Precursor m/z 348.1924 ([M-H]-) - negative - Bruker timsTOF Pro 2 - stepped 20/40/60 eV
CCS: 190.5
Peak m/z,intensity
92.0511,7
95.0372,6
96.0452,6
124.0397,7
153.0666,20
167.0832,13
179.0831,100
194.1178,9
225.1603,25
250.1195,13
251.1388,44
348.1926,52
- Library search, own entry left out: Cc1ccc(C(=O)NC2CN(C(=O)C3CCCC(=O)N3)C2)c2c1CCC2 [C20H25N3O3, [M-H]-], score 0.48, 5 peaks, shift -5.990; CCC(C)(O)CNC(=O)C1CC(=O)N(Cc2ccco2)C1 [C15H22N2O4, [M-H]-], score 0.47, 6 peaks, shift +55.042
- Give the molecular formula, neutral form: C18H27N3O4
- Which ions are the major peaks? 251.1388 C13H19N2O3-; 250.1195 C12H16N3O3-; 225.1603 C12H21N2O2-; 194.1178 C11H16NO2-; 179.0831 C9H11N2O2-; 167.0832 C8H11N2O2-; 153.0666 C7H9N2O2-; 92.0511 C6H6N-
- Precursor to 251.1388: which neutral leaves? C5H7NO
- Calc. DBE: 7
- Proposed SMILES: Cc1ccc(N2CCN(C(=O)C(C)NC(=O)CC(C)(C)C)CC2=O)o1
